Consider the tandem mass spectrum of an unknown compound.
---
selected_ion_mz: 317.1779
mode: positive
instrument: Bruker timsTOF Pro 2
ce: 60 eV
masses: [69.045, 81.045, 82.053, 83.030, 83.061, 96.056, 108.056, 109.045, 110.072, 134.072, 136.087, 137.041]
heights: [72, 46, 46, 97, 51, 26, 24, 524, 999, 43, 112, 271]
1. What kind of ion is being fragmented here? [M+H]+
2. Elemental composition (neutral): C17H21FN4O
3. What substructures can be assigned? amide; aniline nitrogen; benzene ring; piperidine; imidazole; aryl fluoride
4. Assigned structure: Cc1ccc(C(=O)NC2CCN(c3nccn3C)CC2)cc1F
5. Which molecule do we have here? 3-fluoro-4-methyl-N-[1-(1-methyl-1H-imidazol-2-yl)piperidin-4-yl]benzamide
